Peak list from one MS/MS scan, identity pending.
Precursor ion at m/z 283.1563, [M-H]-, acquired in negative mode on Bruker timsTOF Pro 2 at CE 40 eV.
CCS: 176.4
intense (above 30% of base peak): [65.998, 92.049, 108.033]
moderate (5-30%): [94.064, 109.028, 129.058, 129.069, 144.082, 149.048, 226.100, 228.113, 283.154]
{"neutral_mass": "284.1637", "precursor_ion": "C16H19N4O-", "formula": "C16H20N4O", "smiles": "CCc1ccc(CN(C(=O)c2n[nH]nc2C)C2CC2)cc1"}
